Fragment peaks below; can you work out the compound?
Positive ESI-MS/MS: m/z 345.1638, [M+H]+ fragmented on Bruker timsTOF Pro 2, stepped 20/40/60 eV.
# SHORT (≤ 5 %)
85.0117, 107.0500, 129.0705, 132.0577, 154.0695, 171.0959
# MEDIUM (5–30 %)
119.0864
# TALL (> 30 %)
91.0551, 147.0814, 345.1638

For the [M+H]+ case the neutral comes to 345.1638 - 1.0073 = 344.1565 Da.
Considering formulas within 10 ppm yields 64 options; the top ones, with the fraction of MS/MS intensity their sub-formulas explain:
C12H24N8S2 0.0 ppm, 100%
C13H23F3N2O5 +1.8 ppm, 100%
C19H24N2O2S +2.0 ppm, 100%
Fragment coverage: C19H24N2O2S equals C12H24N8S2. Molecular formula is C19H24N2O2S (+2.0 ppm, RDBE 9).
The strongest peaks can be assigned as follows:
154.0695 C8H12NS+, loss of C11H13NO2
147.0814 C10H11O+, loss of C9H14N2OS
119.0864 C9H11+, loss of C10H14N2O2S
91.0551 C7H7+, loss of C12H18N2O2S
Bond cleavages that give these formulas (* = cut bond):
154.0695 *CCc1csc(C(C)C)n1
147.0814 *C1(C)CCOc2ccccc21
Identification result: 4-methyl-N-{2-[2-(propan-2-yl)-1,3-thiazol-4-yl]ethyl}-3,4-dihydro-2H-1-benzopyran-4-carboxamide (C19H24N2O2S) with SMILES c12ccccc1C(C)(C(=O)NCCc1csc(C(C)C)n1)CCO2.
